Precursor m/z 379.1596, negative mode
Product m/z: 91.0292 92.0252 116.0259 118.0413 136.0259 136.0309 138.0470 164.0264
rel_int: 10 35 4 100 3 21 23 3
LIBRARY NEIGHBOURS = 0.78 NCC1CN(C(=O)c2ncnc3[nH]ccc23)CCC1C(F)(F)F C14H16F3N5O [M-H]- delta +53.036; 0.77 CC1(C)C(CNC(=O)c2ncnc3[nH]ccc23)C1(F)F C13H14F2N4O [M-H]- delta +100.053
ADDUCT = [M+HCOO]-
CANDIDATE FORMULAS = C14H21F3N4O2 (-0.8 ppm), C14H27ClN4OS (+5.9 ppm), C16H24F2O5 (+6.6 ppm); 37 CHNOPSFCl formulas within 10 ppm
FORMULA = C14H21F3N4O2
FRAGMENTS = 164.0264 C7H3FN3O-; 138.0470 C6H5FN3-; 136.0309 C6H3FN3-; 118.0413 C6H4N3-; 116.0259 C6H2N3-; 92.0252 C4H2N3-; 91.0292 C5H3N2-
GROUPS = urea, morpholine, imidazole, trifluoromethyl
SMILES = CCC1CN(C(=O)NCc2nccn2CC(F)(F)F)CC(C)O1
INSTRUMENT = Bruker timsTOF Pro 2
COLLISION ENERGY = 60 eV
CCS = 183.4
